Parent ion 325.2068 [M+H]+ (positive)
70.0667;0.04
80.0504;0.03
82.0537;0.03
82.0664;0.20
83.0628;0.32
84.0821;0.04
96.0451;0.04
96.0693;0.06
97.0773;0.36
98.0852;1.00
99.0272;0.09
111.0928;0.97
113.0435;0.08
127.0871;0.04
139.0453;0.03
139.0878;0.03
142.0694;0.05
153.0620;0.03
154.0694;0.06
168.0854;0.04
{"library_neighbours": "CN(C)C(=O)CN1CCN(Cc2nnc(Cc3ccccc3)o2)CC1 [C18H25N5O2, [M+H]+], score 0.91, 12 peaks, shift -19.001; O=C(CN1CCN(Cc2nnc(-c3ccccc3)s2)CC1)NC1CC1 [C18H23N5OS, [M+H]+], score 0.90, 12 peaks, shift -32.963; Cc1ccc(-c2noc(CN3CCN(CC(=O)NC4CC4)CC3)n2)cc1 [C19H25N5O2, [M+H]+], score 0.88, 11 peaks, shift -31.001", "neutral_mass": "324.1984", "candidate_formulas": "C13H29FN4O2S (0.0 ppm), C16H28N4OS (+3.5 ppm), C18H26F2N2O (-5.5 ppm), C13H32N4OS2 (-6.9 ppm), C9H25FN10S (+8.3 ppm); 21 CHNOPSFCl formulas within 10 ppm", "formula": "C16H28N4OS", "precursor_ion": "C16H29N4OS+", "rdbe": "5", "smiles": "CN(C)C(=O)CN1CCN(Cc2nc(C(C)(C)C)cs2)CC1", "instrument": "Bruker timsTOF Pro 2", "collision_energy": "60 eV", "ccs": "182.1"}
